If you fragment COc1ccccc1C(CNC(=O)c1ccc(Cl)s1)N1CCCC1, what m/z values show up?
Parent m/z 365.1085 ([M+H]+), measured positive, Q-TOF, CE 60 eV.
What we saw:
**large** 144.951 [C5H2ClOS+]
**medium** 116.956 [C4H2ClS+], 72.984
**small** 72.081 [C4H10N+]
